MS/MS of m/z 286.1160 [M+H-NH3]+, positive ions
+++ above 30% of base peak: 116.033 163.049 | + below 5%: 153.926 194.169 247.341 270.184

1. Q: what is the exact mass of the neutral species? 302.1354
2. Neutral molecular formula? C13H17F3N4O
3. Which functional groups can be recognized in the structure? amide, primary amine, pyrazole, trifluoromethyl
4. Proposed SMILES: Cn1nc(CNC(=O)C2CC(N)C3CC23)cc1C(F)(F)F
5. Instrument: Bruker timsTOF Pro 2
6. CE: 40 eV
7. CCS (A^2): 161.4
